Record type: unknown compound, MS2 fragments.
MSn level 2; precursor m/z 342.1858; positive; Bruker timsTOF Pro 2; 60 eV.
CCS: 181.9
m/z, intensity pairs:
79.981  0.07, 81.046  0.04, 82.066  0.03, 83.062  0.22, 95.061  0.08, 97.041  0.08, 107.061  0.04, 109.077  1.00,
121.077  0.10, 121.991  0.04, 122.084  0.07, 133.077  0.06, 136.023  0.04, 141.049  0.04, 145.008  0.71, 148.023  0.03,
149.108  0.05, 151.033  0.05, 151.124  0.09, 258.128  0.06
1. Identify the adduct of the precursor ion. [M+H]+
2. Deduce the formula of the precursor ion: C16H28N3O3S+
3. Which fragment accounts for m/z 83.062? C4H7N2+
4. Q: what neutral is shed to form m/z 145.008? C12H23NO
5. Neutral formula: C16H27N3O3S
6. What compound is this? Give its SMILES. CCN(C1CCCOC1)S(=O)(=O)c1cn(C)nc1C1CCCC1
